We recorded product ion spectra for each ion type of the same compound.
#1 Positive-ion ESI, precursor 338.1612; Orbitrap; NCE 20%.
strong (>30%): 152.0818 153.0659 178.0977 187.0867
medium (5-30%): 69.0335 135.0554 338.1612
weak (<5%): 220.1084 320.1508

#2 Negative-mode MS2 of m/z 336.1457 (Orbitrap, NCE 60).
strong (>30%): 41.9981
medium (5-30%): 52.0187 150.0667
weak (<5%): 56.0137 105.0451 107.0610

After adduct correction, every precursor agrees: 337.1539 from 338.1612 as [M+H]+; 337.1530 from 336.1457 as [M-H]-.
Proposed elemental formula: C18H19N5O2
Key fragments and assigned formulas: from the [M-H]- precursor, 150.0667 C7H8N3O-; 107.0610 C6H7N2-; 52.0187 C3H2N-; 41.9981 CNO-
Canonical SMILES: CC(Cc1nc(-c2ccccc2)no1)NC(=O)c1n[nH]c2c1CCC2
